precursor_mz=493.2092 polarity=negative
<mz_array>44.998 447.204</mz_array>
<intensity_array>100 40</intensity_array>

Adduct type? [M+HCOO]-
Anyone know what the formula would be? C25H28N4O4
SMILES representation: COc1ccc(-n2nc(N3CCCC(C(=O)NCc4cccc(OC)c4)C3)ccc2=O)cc1
Exam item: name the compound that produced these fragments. 1-[1-(4-METHOXYPHENYL)-6-OXO-1,6-DIHYDROPYRIDAZIN-3-YL]-N-[(3-METHOXYPHENYL)METHYL]PIPERIDINE-3-CARBOXAMIDE
Instrument: Orbitrap ID-X
Collision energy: NCE 20
